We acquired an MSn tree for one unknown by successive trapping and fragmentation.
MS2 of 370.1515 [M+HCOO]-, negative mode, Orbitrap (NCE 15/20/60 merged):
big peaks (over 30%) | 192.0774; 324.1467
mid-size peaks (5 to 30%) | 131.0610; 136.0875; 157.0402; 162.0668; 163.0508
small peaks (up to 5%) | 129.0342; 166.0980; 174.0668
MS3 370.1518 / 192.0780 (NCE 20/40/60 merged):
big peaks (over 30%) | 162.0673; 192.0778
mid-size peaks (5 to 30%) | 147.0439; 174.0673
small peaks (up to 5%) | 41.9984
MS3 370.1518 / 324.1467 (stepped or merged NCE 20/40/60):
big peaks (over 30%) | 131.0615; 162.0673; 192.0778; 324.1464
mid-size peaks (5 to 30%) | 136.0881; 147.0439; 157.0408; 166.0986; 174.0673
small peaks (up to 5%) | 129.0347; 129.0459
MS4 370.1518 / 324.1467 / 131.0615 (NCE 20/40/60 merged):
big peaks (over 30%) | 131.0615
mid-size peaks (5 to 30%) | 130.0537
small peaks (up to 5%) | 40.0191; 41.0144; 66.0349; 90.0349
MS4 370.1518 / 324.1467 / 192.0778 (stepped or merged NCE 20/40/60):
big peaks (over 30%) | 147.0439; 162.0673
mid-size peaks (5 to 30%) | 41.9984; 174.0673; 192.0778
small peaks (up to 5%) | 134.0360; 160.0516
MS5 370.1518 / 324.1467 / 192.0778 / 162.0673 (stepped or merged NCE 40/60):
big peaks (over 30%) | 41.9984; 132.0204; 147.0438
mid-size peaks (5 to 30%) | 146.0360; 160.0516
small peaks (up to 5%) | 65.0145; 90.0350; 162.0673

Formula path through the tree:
C18H20N5O4-, minus C9H10N2O2 gives C9H10N3O2-
C18H20N5O4-, minus CH2O2 gives C17H18N5O2-, minus C9H11N3O2 gives C8H7N2-
C18H20N5O4-, minus CH2O2 gives C17H18N5O2-, minus C8H8N2 gives C9H10N3O2-, minus CH2O gives C8H8N3O-
formula: C17H19N5O2
smiles: O=C(Cc1ccc2cn[nH]c2c1)Nc1cc(C2CCOCC2)[nH]n1
